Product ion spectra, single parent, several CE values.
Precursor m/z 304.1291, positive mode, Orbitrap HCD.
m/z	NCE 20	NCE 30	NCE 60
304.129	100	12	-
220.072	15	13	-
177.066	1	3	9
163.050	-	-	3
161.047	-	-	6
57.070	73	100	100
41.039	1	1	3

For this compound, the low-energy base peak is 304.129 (C15H18N3O4+) and the high-energy base peak is 57.070 (C4H9+).
Adduct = [M+H]+
Fragments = 220.072 C10H10N3O3+, 57.070 C4H9+
Formula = C15H17N3O4
Smiles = CC(C)(C)C(=O)Nc1nnc(-c2ccc3c(c2)OCCO3)o1
